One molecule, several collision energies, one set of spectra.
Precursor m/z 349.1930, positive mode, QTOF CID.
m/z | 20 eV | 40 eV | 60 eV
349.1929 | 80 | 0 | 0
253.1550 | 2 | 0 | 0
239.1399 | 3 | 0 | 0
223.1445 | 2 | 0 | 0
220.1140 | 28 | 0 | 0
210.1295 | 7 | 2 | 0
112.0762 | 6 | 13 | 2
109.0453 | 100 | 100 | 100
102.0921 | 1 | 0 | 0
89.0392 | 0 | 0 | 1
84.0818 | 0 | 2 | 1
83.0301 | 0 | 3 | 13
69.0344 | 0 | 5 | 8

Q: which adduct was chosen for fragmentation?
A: [M+H]+
Q: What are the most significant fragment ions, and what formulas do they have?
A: 220.1140 C13H15FNO+, 112.0762 C6H10NO+, 109.0453 C7H6F+
Q: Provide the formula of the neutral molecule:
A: C19H25FN2O3
Q: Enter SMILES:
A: CC1CC(=O)NC(C(=O)N2CCC(OCc3ccc(F)cc3)CC2)C1
